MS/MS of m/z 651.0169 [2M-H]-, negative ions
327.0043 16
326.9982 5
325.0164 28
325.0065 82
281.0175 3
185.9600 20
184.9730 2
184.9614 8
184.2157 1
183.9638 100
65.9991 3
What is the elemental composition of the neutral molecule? C13H11ClN2O4S
Please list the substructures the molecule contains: carboxylic acid, amide, pyrrolidine, thiophene, aryl chloride
In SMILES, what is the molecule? C1C(C(=O)O)CCN1C(=O)c1cc(-c2ccc(Cl)s2)on1
Instrument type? Bruker timsTOF Pro 2
Which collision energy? 40 eV
Collision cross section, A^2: 234.9
